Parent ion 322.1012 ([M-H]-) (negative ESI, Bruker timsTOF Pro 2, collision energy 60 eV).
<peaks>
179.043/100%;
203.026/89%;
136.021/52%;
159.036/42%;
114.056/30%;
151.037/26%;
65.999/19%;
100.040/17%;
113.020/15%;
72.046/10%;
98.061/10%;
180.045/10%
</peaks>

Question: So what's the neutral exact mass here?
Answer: 323.1081
Question: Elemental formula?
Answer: C15H15F2N3O3
Question: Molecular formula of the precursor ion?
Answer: C15H14F2N3O3-
Question: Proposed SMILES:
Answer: CC(=O)NCC(C)OC(=O)c1c[nH]nc1-c1c(F)cccc1F
